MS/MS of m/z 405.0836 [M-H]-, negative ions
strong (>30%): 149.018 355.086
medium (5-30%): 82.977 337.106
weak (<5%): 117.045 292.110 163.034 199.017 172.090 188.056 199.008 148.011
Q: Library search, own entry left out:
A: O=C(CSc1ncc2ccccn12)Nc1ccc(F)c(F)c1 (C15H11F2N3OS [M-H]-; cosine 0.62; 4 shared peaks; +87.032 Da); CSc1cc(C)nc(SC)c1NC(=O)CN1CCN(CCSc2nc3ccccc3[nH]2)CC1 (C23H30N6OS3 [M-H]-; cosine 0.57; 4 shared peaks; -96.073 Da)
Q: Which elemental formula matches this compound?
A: C18H16F2N4O3S
Q: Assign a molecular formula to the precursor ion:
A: C18H15F2N4O3S-
Q: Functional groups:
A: ester, amide, methoxy, thioether, benzene ring, pyridine, imidazole
Q: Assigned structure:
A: COC(=O)C(NC(=O)Cn1c(SC(F)F)nc2ccccc21)c1ccccn1
Q: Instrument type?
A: Bruker timsTOF Pro 2
Q: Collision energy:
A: stepped 20/40/60 eV
Q: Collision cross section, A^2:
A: 200.8
